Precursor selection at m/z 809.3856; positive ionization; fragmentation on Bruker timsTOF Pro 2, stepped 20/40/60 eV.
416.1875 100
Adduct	[2M+Na]+
Neutral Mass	393.1976
Formula	C19H25F2N5O2
